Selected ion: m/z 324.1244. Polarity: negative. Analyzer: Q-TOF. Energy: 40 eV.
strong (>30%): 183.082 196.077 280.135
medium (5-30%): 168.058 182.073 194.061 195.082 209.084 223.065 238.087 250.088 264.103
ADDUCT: [M-H]-
FORMULA: C19H19NO4
SMILES: COc1cccc(-c2ccc(CNC(=O)C3(C(=O)O)CC3)cc2)c1
